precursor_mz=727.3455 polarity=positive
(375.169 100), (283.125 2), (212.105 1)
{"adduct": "[2M+Na]+", "formula": "C21H24N2O3", "fragments": "375.169 C21H24N2NaO3+", "smiles": "COc1ccccc1N1CCC(NC(=O)Cc2cc(C)ccc2C)C1=O", "instrument": "Bruker timsTOF Pro 2", "collision_energy": "60 eV", "ccs": "268.9"}
